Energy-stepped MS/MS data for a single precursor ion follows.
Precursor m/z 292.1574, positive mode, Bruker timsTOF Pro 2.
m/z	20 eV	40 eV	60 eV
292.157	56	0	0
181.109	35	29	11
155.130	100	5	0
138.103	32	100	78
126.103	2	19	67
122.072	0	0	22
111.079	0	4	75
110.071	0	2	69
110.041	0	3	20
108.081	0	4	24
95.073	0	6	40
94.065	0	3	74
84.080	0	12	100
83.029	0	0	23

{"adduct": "[M+H]+", "fragments": "181.109 C8H13N4O+; 155.130 C7H15N4+; 138.103 C7H12N3+; 126.103 C6H12N3+; 122.072 C6H8N3+; 110.071 C5H8N3+; 110.041 C6H5FN+; 94.065 C6H8N+", "formula": "C14H18FN5O", "smiles": "CC(C)c1nnc(CNC(=O)Nc2ccccc2F)n1C"}
